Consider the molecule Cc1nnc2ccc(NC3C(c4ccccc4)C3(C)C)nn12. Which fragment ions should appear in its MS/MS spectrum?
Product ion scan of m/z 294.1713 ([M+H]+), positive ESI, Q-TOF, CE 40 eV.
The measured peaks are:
81.044 24
91.055 168 C7H7+
105.070 78 C8H9+
115.055 33 C9H7+
117.070 210 C9H9+
121.064 34
129.070 24 C10H9+
130.078 84 C10H10+
143.086 39 C11H11+
145.102 185 C11H13+
150.078 999 C6H8N5+
CCS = 174.8
